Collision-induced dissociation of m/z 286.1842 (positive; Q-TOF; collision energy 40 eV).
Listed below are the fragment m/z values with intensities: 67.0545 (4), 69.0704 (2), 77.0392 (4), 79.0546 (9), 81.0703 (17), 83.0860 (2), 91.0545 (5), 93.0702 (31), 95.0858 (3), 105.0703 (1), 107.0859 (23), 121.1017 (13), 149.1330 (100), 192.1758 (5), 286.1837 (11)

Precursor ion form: [M+H]+. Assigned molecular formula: C15H27NO2S. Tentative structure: CN(CCS(C)(=O)=O)CC12CC3CC(CC(C3)C1)C2.
